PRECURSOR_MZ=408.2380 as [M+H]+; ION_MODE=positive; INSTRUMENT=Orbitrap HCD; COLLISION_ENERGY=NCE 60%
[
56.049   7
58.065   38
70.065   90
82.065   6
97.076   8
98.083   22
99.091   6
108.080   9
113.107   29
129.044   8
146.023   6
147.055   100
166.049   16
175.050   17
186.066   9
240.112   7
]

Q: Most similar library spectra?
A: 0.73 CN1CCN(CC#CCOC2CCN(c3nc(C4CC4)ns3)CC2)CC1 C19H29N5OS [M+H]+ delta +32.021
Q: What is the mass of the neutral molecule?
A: 407.2321
Q: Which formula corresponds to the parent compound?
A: C23H29N5O2
Q: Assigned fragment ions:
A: 113.107 C6H13N2+, 70.065 C4H8N+, 58.065 C3H8N+
Q: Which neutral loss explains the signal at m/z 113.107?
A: C17H17N3O2
Q: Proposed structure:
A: CN1CCN(CC#CCOC2CCN(C(=O)c3cnc4ccccc4n3)CC2)CC1
